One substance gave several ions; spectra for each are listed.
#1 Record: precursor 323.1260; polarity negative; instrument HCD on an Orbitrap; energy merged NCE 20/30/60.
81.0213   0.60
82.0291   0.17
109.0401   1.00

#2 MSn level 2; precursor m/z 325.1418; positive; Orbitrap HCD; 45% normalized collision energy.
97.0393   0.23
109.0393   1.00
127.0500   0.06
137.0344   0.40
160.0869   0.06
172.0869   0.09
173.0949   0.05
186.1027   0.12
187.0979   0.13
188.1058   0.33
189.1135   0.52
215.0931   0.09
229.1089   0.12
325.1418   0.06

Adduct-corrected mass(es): 324.1333 from 323.1260 as [M-H]-; 324.1345 from 325.1418 as [M+H]+.
formula	C16H16N6O2
fragments	from the [M-H]- precursor, 109.0401 C5H5N2O-
smiles	Cn1cc(-c2cc(CNC(=O)Cn3ncccc3=O)ccn2)cn1
